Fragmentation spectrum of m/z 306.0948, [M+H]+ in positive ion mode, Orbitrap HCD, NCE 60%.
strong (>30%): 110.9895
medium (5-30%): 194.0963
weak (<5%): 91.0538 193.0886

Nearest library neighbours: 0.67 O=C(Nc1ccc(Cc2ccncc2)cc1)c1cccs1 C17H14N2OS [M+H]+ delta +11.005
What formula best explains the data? C19H15NOS
Main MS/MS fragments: 194.0963 C14H12N+, 110.9895 C5H3OS+
Name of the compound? 5-(2-Thienylcarbonyl)-10,11-dihydro-5H-dibenzo[b,f]azepine
SMILES: O=C(c1cccs1)N1c2ccccc2CCc2ccccc21
